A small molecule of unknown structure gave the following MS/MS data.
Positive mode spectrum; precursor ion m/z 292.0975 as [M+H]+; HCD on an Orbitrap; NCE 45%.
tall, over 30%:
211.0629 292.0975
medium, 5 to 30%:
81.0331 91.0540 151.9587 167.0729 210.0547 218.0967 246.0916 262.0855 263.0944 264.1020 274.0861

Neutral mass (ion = [M+H]+): 292.0975 - 1.0073 = 291.0902 Da.
A 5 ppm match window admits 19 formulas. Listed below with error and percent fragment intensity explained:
C9H15FN5O3P +2.0 ppm, 97%
C18H13NO3 +2.3 ppm, 97%
C8H11F2N7O3 +3.7 ppm, 97%
C10H17N3O5S +4.6 ppm, 97%
Result: C18H13NO3 (+2.3 ppm, RDBE 13). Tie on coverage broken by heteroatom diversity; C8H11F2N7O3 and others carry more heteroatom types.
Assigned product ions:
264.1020 C17H14NO2+, loss of carbon monoxide (CO)
263.0944 C17H13NO2+, loss of CHO
246.0916 C17H12NO+, loss of formic acid (or H2O + CO) (CH2O2)
218.0967 C16H12N+, loss of C2H2O3
211.0629 C13H9NO2+, loss of C5H5O
Bond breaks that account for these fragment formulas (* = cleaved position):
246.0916 *c1c2c(nc3ccccc13)C(=Cc1ccco1)CC2
The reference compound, O=C(O)c1c2c(nc3ccccc13)C(=Cc1ccco1)CC2, has the formula C18H13NO3.
